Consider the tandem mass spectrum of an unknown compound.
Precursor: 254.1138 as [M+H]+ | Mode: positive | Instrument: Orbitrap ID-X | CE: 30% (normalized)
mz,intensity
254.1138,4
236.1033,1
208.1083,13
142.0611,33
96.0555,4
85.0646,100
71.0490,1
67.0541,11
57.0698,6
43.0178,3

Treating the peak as [M+H]+ leaves a neutral of 254.1138 - 1.0073 = 253.1065 Da.
Filtering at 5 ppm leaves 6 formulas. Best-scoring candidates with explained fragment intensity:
C11H15N3O4 +1.1 ppm, 100%
C9H17F2N3OS +1.9 ppm, 73%
C8H16FN3O5 -3.5 ppm, 78%
C12H11N7 -4.2 ppm, 12%
C6H16ClN7O2 +4.4 ppm, 70%
The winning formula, C11H15N3O4, shows a +1.1 ppm deviation and RDBE 6.
Annotated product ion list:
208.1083 C10H14N3O2+, loss of formic acid (or H2O + CO) (CH2O2)
142.0611 C5H8N3O2+, loss of C6H8O2
85.0646 C5H9O+, loss of C6H7N3O3
67.0541 C5H7+, loss of C6H9N3O4
57.0698 C4H9+, loss of C7H7N3O4; butyl cation
Substructure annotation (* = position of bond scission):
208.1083 *Cn1cc(NC(=O)C2CCCCO2)cn1
142.0611 *Nc1cnn(CC(=O)O)c1
85.0646 *C1CCCCO1
57.0698 *CCCC*
Structure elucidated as O=C(O)Cn1cc(NC(=O)C2CCCCO2)cn1; its formula is C11H15N3O4.
